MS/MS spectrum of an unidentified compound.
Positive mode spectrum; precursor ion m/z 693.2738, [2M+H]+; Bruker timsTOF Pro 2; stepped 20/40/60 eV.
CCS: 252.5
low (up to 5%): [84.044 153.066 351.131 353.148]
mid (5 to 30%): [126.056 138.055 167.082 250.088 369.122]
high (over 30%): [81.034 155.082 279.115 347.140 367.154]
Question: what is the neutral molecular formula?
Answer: C18H19FN2O4
Question: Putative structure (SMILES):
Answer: O=C(NCCOc1cccc(F)c1)C1CC(=O)N(Cc2ccco2)C1
